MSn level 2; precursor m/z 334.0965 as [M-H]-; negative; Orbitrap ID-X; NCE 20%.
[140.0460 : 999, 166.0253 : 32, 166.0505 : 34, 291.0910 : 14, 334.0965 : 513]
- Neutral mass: 335.1037
- Formulas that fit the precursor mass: C16H18ClN3O3 (+0.3 ppm), C13H25Cl2F2NS (-4.5 ppm), C9H15ClFN9O2 (+4.9 ppm); 34 CHNOPSFCl formulas within 5 ppm
- Candidate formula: C16H18ClN3O3
- Which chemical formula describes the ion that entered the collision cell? C16H17ClN3O3-
- Translate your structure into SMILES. CCCC(C(=O)NCc1cc(=O)[nH]c(=O)[nH]1)c1ccc(Cl)cc1
